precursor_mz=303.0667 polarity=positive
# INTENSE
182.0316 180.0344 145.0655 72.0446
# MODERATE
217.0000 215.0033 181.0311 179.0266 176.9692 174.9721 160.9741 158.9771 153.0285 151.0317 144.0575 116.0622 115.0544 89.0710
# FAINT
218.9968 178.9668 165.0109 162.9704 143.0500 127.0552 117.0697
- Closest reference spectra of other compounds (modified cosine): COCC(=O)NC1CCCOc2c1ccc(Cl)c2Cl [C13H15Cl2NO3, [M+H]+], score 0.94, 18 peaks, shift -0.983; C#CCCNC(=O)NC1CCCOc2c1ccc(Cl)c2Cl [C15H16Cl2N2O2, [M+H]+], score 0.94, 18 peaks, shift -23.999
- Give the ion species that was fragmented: [M+H]+
- Formula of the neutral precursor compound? C13H16Cl2N2O2
- Which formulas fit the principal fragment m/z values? 215.0033 C10H9Cl2O+, 179.0266 C10H8ClO+, 174.9721 C7H5Cl2O+, 158.9771 C7H5Cl2+, 151.0317 C9H8Cl+, 145.0655 C10H9O+, 89.0710 C3H9N2O+, 72.0446 C3H6NO+
- Structural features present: urea; benzene ring; aryl chloride
- Can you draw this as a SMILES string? CN(C)C(=O)NC1CCCOc2c1ccc(Cl)c2Cl
- Instrument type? Bruker timsTOF Pro 2
- Collision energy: 40 eV
- CCS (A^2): 164.5
